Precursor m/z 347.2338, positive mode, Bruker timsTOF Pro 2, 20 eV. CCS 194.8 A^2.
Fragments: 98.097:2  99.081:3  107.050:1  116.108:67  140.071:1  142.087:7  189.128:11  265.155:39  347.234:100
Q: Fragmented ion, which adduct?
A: [M+H]+
Q: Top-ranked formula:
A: C20H30N2O3
Q: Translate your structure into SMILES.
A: O=C(NCc1cccc(OC2CCCCC2)c1)N1CCC(CCO)C1
Q: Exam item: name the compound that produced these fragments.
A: N-{[3-(cyclohexyloxy)phenyl]methyl}-3-(2-hydroxyethyl)pyrrolidine-1-carboxamide
